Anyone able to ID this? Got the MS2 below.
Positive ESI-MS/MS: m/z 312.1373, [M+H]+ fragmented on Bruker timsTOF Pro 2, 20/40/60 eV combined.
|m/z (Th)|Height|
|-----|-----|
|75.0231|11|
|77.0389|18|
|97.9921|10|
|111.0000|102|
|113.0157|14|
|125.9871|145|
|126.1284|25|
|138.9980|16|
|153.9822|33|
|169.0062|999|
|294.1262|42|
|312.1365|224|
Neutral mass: 311.1288
Ion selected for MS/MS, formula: C16H23ClNO3+
MS2 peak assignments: 169.0062 C8H6ClO2+, 125.9871 C6H3ClO+, 111.0000 C6H4Cl+
m/z 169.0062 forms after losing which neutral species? C8H17NO
Give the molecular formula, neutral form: C16H22ClNO3
Candidate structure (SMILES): COc1cc(Cl)ccc1C(=O)N1CCC(O)CC(C)(C)C1
